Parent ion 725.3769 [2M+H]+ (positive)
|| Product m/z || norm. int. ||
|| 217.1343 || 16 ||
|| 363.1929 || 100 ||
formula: C20H22N6O
smiles: n1(-c2ccccc2)nnnc1CN1CCN(C(=O)c2ccc(C)cc2)CC1
instrument: Bruker timsTOF Pro 2
collision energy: 20 eV
ccs: 266.3
